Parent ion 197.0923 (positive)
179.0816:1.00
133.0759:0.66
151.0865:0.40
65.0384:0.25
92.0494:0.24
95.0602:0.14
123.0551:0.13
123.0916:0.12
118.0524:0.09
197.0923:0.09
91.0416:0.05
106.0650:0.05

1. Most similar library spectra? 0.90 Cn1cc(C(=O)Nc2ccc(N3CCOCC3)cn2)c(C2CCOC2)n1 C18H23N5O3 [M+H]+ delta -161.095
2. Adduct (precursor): [M+H]+
3. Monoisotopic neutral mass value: 196.0848
4. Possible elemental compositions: C9H12N2O3 (+1.2 ppm), C7H14F2N2S (+2.3 ppm), C6H13FN2O4 (-4.6 ppm)
5. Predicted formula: C9H12N2O3
6. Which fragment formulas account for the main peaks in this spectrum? 179.0816 C9H11N2O2+; 151.0865 C8H11N2O+; 133.0759 C8H9N2+
7. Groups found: carboxylic acid, pyrazole
8. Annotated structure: Cn1cc(C(=O)O)c(C2CCOC2)n1
9. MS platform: Orbitrap ID-X, MSn scans merged into one pseudo-MS2
10. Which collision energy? merged NCE 15/20/40/60
